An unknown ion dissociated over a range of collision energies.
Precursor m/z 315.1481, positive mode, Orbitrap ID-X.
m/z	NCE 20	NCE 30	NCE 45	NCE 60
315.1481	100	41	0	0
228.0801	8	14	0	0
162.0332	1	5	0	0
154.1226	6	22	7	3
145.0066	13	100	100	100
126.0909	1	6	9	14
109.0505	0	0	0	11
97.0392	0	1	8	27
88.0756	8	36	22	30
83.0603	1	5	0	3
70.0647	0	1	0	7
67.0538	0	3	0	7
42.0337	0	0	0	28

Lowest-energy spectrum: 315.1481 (C13H23N4O3S+) on top. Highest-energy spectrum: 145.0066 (C4H5N2O2S+) on top.
Adduct:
[M+H]+
State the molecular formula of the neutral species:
C13H22N4O3S
Any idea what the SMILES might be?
Cn1cc(S(=O)(=O)NCC2(N3CCOCC3)CCC2)cn1
